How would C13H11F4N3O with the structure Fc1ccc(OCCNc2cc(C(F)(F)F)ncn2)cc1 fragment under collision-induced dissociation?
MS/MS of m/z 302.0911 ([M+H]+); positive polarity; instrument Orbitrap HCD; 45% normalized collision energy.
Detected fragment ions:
strong (>30%): 190.0585 [C7H7F3N3+]
medium (5-30%): 122.0709 [C6H8N3+] 143.0412 [C6H5F2N2+] 163.0348 163.0479 191.0664
weak (<5%): 44.0492 [C2H6N+] 161.0519 164.0428 [C5H5F3N3+] 188.0629 [C7H8F2N3O+] 302.0918 [C13H12F4N3O+]
